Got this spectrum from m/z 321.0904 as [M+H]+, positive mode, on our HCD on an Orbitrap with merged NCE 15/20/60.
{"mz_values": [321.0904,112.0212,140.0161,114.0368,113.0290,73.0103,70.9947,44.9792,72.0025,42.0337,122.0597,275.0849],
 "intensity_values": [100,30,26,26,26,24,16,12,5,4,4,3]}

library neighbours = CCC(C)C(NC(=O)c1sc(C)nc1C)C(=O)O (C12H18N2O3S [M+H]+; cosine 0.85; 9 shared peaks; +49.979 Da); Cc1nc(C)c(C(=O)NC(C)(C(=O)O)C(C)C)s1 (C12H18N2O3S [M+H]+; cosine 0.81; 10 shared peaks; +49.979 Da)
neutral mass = 320.0831
formula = C15H16N2O4S
smiles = Cc1nc(C)c(C(=O)Nc2ccc(OCC(=O)O)cc2C)s1
